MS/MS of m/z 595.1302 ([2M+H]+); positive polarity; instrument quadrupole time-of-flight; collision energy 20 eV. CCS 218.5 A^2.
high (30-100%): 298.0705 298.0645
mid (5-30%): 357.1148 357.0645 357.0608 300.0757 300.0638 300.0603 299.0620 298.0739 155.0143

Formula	C12H15N3O2S2
Precursor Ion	C24H31N6O4S4+
